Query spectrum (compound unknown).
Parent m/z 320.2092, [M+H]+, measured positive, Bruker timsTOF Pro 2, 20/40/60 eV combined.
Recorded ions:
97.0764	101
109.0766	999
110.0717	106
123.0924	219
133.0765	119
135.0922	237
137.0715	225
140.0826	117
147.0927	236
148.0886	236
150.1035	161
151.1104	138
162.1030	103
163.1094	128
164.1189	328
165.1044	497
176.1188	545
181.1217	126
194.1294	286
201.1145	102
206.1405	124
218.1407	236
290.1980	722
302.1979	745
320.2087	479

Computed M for [M+H]+: 320.2092 - 1.0073 = 319.2019
Formula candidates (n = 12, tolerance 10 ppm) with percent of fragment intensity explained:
C13H26FN5O3 -0.1 ppm, 60%
C14H30N3O3P -1.7 ppm, 67%
C16H25N5O2 +3.4 ppm, 98%
C21H25N3 -9.2 ppm, 52%
Final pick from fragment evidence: C16H25N5O2, at +3.4 ppm, RDBE 7.
Diagnostic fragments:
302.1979 C16H24N5O+, loss of water (H2O)
290.1980 C15H24N5O+, loss of formaldehyde (CH2O)
218.1407 C11H16N5+, loss of C5H10O2
194.1294 C10H16N3O+, loss of C6H10N2O
176.1188 C10H14N3+, loss of C6H12N2O2
165.1044 C9H13N2O+, loss of C7H13N3O
164.1189 C9H14N3+, loss of C7H12N2O2
135.0922 C8H11N2+, loss of C8H15N3O2
109.0766 C6H9N2+, loss of C10H17N3O2
Bond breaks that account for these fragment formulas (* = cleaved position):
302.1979 *CCC(NCc1noc(CCCC)n1)C(*)c1cnn(C)c1C
290.1980 *CC(NCc1noc(CCCC)n1)C(*)c1cnn(C)c1C
194.1294 *CNC1CCOC1c1cnn(C)c1C
165.1044 *C1CCOC1c1cnn(C)c1C
The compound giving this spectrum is (2R,3S)-N-[(5-butyl-1,2,4-oxadiazol-3-yl)methyl]-2-(1,5-dimethyl-1H-pyrazol-4-yl)oxolan-3-amine, C16H25N5O2, SMILES CCCCc1nc(CNC2CCOC2c2cnn(C)c2C)no1.
